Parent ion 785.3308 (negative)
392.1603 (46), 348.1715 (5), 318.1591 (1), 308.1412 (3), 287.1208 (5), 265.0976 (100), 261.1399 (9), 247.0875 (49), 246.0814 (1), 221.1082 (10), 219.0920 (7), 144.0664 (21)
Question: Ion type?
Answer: [2M-H]-
Question: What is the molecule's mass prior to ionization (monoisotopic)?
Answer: 393.1689
Question: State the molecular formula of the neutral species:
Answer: C22H23N3O4
Question: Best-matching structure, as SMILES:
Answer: O=C(O)CC1CN(C(=O)CCc2nc3ccccc3n2-c2ccccc2)CCO1
Question: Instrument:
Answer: Bruker timsTOF Pro 2
Question: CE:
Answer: 60 eV
Question: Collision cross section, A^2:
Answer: 264.8
